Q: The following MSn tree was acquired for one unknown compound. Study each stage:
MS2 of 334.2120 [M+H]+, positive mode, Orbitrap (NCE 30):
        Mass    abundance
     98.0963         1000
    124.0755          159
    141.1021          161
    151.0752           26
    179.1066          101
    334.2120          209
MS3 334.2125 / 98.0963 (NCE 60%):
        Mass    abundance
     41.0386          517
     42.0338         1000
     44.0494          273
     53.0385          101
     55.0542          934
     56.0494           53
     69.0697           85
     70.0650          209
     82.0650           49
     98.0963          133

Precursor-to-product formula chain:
C18H28N3O3+, minus C12H16N2O3 gives C6H12N+
Suggest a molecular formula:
C18H27N3O3
Predicted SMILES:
c1cc(C=NNC(=O)CN2CCCCC2)cc(OCC)c1OCC
Name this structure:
N'-(3,4-diethoxybenzylidene)-2-(1-piperidinyl)acetohydrazide
